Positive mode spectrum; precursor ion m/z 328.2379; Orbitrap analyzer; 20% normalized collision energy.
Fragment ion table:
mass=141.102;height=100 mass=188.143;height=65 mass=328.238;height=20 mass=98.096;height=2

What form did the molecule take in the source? [M+H]+. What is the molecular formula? C20H29N3O. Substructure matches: tertiary amine; urea; benzene ring; piperidine; pyrrolidine. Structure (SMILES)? CN1CCCC(NC(=O)N2C3CCC2CC(c2ccccc2)C3)C1.
